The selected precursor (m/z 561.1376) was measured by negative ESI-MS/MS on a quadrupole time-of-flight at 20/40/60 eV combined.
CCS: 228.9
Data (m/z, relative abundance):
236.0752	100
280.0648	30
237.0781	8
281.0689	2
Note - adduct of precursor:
[2M-H]-
What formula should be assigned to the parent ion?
C26H29N2O8S2-
What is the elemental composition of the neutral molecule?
C13H15NO4S
Name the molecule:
5-(3-cyclopropylmorpholine-4-carbonyl)thiophene-2-carboxylic acid
Structure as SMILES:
O=C(O)c1ccc(C(=O)N2CCOCC2C2CC2)s1
